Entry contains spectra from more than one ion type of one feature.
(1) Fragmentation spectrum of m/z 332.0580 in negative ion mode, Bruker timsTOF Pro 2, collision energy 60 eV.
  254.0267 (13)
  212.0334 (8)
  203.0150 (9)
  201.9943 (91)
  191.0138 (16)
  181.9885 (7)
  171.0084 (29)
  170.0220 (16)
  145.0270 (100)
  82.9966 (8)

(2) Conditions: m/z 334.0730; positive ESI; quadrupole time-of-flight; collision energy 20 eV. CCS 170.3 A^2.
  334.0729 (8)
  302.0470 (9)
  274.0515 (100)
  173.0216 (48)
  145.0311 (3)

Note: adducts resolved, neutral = 333.0653 from 332.0580 as [M-H]-; 333.0657 from 334.0730 as [M+H]+.
Formula: C14H14F3NO3S
Fragments: from the [M-H]- precursor, 212.0334 C10H5F3NO-, 170.0220 C8H3F3N-, 145.0270 C7H4F3-, 82.9966 C4H3S-
Smiles: COC(=O)C1(NC(=O)c2ccc(C(F)(F)F)cc2)CCSC1
